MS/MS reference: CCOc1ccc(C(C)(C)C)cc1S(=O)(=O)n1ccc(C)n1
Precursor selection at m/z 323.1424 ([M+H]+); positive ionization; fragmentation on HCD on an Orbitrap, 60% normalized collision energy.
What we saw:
MAJOR (above 30% of base peak): 57.0696, 105.0696, 121.0645, 133.0645, 148.0881, 149.0959, 182.0397 | MODERATE (5-30%): 91.0539, 111.0260, 120.0931, 139.0211, 151.0575
